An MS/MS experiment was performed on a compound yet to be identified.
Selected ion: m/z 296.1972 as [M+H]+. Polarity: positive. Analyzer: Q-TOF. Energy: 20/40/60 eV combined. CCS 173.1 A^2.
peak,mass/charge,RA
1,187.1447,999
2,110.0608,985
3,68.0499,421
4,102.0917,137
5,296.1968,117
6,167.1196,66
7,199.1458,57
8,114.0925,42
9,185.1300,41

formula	C15H25N3O3
name	2-{[(3,5-dimethyl-1,2-oxazol-4-yl)methyl](methyl)amino}-N-[(oxolan-2-yl)methyl]propanamide
smiles	Cc1noc(C)c1CN(C)C(C)C(=O)NCC1CCCO1
